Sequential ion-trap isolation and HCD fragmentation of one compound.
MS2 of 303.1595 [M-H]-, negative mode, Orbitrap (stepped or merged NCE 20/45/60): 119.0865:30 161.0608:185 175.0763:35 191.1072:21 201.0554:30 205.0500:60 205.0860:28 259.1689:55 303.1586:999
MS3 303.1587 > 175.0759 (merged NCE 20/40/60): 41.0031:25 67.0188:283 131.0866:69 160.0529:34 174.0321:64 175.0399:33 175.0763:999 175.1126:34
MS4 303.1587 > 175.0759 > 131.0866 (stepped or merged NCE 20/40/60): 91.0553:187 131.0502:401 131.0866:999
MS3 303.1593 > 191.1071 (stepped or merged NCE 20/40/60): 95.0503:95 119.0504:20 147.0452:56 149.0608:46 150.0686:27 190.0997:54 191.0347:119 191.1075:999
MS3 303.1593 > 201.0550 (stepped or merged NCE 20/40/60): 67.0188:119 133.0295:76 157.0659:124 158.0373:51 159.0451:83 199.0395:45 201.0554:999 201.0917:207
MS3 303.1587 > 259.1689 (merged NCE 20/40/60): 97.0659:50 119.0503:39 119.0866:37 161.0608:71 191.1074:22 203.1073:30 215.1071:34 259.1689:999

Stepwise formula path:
C18H23O4- -(C7H12O2)-> C11H11O2- -(CO2)-> C10H11-
C18H23O4- -(C6H8O2)-> C12H15O2-
C18H23O4- -(C6H14O)-> C12H9O3-
C18H23O4- -(CO2)-> C17H23O2-
{"formula": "C18H24O4", "smiles": "CC=CCCC1Cc2cc(O)c(CCCC)c(O)c2C(=O)O1", "name": "(R)-7-butyl-6,8-dihydroxy-3-[(3E)-pent-3-en-1-yl]-3,4-dihydroisochromen-1-one"}
